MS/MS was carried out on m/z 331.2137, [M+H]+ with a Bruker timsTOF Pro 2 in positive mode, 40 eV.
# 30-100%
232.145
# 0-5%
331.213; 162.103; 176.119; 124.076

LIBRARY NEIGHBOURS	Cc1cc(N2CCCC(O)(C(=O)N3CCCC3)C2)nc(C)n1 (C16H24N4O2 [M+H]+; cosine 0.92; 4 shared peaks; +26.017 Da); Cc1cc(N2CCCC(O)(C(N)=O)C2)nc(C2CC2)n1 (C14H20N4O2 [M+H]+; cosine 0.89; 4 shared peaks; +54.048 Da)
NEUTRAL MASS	330.2056
CANDIDATE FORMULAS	C15H27FN4O3 (-0.9 ppm), C18H26N4O2 (+2.6 ppm), C18H34OS2 (+4.0 ppm), C13H24F2N8 (-8.4 ppm); 20 CHNOPSFCl formulas within 10 ppm
FORMULA	C18H26N4O2
SMILES	Cc1cc(N2CCCC(O)(C(=O)N3CCCC3)C2)nc(C2CC2)n1
